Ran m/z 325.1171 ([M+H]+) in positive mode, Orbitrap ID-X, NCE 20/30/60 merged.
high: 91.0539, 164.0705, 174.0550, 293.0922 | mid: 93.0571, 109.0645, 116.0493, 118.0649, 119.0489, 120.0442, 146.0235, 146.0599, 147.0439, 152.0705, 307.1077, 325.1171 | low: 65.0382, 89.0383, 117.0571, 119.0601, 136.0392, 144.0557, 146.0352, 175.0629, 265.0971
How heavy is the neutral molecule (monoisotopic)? 324.1110
Write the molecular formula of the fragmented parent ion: C18H17N2O4+
Annotate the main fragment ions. 293.0922 C17H13N2O3+, 174.0550 C10H8NO2+, 164.0705 C9H10NO2+, 152.0705 C8H10NO2+, 91.0539 C7H7+
Calculated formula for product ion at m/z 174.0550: C10H8NO2+
Name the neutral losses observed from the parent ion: CH4O (methanol) to 293.0922
Molecular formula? C18H16N2O4
Compute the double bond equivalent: 12
Substructures: ester; amide; methoxy; benzene ring
Structure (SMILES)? COC(=O)c1cccc(NC(=O)Cc2noc3ccc(C)cc23)c1
